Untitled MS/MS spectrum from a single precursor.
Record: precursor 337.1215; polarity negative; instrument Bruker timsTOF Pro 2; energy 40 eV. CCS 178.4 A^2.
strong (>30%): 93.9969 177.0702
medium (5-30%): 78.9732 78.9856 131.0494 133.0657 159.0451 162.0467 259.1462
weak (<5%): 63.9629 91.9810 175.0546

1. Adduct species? [M-H]-
2. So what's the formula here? C16H22N2O4S
3. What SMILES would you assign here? CS(=O)(=O)NC1CCCN(C(=O)C2COc3ccccc3C2)C1
